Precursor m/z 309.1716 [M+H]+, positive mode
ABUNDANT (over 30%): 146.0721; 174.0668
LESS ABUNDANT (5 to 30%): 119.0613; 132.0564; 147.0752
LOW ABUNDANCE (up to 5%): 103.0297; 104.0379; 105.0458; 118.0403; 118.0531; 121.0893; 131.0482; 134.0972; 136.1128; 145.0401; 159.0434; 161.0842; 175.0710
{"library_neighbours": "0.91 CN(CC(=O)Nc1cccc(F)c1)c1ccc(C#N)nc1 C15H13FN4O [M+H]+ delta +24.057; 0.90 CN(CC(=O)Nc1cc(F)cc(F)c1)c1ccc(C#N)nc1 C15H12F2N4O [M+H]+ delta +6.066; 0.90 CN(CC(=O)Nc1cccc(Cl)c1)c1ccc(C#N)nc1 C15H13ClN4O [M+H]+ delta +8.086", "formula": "C18H20N4O", "smiles": "c1(N(C)CC(=O)Nc2c(C)cc(C)cc2C)ccc(C#N)nc1", "instrument": "Bruker timsTOF Pro 2", "collision_energy": "40 eV", "ccs": "182.3"}
